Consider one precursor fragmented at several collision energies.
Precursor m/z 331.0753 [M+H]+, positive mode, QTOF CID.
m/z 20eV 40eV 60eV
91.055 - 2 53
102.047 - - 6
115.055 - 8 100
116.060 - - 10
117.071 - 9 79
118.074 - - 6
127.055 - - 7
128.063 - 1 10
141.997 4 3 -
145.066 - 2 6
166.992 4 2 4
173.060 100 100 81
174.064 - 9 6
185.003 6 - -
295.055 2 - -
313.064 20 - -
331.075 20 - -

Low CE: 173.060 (C11H9O2+) most intense. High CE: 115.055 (C9H7+) most intense.
Annotate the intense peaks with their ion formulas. 313.064 C16H13N2O3S+; 173.060 C11H9O2+; 117.071 C9H9+; 115.055 C9H7+. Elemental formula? C16H14N2O4S. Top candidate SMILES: Cc1c(C(=O)NCc2nc(C(=O)O)cs2)oc2c(C)cccc12.
